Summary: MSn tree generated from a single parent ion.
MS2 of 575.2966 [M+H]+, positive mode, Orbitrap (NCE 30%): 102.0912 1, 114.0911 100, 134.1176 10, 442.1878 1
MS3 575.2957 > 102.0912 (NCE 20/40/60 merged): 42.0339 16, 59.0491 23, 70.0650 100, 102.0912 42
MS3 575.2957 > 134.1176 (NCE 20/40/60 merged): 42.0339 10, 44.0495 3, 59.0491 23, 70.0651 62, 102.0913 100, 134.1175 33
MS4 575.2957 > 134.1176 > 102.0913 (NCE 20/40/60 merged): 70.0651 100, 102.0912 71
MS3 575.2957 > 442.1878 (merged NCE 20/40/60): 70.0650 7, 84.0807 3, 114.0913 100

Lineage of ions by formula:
C30H43N2O9+ -(C25H31NO8)-> C5H12NO+
C30H43N2O9+ -(C24H27NO7)-> C6H16NO2+ -(CH4O)-> C5H12NO+
C30H43N2O9+ -(C6H15NO2)-> C24H28NO7+
Q: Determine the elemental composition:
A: C30H42N2O9
Q: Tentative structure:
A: CCc1c(O)cc(O)c(C(=O)c2ccc(OCCN3CCOCC3)c(OC)c2)c1CC(=O)N(CCOC)CCOC
